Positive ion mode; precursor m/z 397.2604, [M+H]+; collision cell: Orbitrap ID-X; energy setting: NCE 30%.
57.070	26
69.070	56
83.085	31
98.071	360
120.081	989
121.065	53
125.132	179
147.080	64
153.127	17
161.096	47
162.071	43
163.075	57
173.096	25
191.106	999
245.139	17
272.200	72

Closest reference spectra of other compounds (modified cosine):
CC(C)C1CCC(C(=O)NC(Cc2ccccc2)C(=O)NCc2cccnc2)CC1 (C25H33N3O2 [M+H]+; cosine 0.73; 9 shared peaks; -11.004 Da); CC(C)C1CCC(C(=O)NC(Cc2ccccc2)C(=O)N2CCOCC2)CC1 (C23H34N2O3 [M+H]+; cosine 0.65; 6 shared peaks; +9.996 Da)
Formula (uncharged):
C23H32N4O2
Formula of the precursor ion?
C23H33N4O2+
How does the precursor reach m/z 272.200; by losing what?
C5H7N3O
Best-matching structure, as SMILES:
CC(C)C1CCC(C(=O)NC(Cc2ccccc2)C(=O)Nc2cnn(C)c2)CC1
